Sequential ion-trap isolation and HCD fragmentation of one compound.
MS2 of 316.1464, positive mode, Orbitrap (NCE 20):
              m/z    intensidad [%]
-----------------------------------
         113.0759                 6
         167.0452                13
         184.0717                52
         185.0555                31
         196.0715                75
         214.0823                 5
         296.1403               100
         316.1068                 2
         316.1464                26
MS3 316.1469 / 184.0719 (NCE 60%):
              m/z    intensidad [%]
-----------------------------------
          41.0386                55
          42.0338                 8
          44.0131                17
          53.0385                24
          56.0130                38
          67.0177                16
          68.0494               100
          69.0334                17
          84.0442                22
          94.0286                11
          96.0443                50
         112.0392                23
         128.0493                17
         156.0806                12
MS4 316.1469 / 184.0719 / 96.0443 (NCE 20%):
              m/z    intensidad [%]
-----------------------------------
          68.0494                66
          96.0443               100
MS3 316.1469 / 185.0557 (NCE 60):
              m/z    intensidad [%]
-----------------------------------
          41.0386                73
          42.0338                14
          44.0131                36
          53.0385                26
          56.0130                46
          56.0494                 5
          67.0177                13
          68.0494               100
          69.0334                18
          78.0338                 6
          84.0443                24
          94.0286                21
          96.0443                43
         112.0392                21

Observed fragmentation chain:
C14H20F2N3O3+, minus C7H10F2 gives C7H10N3O3+, minus C2H4N2O2 gives C5H6NO+
{"adduct": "[M+H]+", "formula": "C14H19F2N3O3", "smiles": "O=C1NC(=O)C2CN(C(=O)NCC3CCCCC3(F)F)CC12", "name": "(3aR,6aS)-N-[(2,2-difluorocyclohexyl)methyl]-4,6-dioxo-octahydropyrrolo[3,4-c]pyrrole-2-carboxamide"}
